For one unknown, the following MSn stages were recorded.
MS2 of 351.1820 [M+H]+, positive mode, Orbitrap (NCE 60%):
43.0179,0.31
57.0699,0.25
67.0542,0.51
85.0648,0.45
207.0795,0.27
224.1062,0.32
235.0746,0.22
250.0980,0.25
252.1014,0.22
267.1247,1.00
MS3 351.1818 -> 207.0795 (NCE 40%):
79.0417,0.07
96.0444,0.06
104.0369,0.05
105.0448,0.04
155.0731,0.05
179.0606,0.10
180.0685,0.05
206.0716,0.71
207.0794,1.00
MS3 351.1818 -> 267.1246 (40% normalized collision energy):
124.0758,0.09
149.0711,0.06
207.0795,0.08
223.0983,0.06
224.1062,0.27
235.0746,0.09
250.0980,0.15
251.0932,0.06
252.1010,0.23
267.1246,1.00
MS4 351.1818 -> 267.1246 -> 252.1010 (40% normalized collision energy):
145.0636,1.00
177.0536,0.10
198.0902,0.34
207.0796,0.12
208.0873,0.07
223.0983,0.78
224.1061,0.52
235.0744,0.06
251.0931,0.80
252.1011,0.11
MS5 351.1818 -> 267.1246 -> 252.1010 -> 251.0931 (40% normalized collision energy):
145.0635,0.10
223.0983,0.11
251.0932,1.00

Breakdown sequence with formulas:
C20H23N4O2+ -(C5H8O)-> C15H15N4O+ -(CH3)-> C14H12N4O+ -(H)-> C14H11N4O+
Question: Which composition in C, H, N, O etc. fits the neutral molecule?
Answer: C20H22N4O2
Question: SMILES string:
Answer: COc1cccc(Nc2nc(NCC3CCCO3)c3ccccc3n2)c1
